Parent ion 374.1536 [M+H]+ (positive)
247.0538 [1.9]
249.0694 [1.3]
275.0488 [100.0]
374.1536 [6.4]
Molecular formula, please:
C19H23N3O3S
Label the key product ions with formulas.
275.0488 C13H11N2O3S+
Q: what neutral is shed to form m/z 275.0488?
C6H13N
Unsaturation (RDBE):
10
What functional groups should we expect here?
amide, methoxy, thioether, benzene ring
What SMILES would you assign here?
COc1ccccc1-n1ccnc(SCC(=O)NC2CCCCC2)c1=O
Which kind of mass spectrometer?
Orbitrap ID-X
CE:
NCE 15%
